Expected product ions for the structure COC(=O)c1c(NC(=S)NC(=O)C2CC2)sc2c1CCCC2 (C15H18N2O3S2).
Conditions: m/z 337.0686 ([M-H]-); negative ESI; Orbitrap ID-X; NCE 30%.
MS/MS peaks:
[235.0539]=21; [210.0584]=321; [178.0323]=999; [84.0449]=337; [57.9751]=23; [41.9981]=20
